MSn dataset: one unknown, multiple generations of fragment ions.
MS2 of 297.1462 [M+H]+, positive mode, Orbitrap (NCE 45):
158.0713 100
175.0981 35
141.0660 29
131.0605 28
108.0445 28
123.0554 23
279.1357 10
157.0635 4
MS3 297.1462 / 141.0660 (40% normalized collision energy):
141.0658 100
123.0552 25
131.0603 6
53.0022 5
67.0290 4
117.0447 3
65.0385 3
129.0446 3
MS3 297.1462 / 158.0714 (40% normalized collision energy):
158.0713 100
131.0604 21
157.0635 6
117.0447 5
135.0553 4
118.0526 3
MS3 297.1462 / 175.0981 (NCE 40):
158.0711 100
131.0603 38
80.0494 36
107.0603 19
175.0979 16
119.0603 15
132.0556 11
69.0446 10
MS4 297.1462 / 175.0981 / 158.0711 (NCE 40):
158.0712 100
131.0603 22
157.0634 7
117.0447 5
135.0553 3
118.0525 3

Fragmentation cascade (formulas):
C15H17N6O+, minus C6H9N3O gives C9H8N3+
C15H17N6O+, minus C6H6N2O gives C9H11N4+, minus H3N gives C9H8N3+
Based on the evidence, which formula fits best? C15H16N6O
Structure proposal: n1cccc(CNC(=O)c2cc(CC)[nH]n2)c1-n1ccnc1
